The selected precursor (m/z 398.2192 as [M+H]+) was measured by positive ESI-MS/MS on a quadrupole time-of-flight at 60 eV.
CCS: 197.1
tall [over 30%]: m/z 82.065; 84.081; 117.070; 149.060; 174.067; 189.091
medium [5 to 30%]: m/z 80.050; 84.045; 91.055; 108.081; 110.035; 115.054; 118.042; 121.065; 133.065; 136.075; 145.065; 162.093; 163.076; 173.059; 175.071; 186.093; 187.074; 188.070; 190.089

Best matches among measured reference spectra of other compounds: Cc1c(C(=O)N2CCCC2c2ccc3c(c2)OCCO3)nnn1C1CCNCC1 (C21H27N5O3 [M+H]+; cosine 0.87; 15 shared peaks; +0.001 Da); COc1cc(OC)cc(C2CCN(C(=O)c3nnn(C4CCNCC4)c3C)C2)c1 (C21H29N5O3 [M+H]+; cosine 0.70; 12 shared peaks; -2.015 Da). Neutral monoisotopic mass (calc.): 397.2114. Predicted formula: C21H27N5O3. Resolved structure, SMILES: Cc1c(C(=O)N2CCCC2c2cccc3c2OCCO3)nnn1C1CCNCC1.
